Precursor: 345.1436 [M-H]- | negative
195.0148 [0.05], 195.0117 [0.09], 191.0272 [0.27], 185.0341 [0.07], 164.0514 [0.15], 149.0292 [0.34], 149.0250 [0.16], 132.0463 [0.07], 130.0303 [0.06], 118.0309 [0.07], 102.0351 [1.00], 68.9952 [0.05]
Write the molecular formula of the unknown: C16H21F3N2O3. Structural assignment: COc1ccc(C(NC(=O)NC2(C)CCOCC2)C(F)(F)F)cc1. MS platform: Bruker timsTOF Pro 2. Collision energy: 40 eV. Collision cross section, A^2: 181.2.
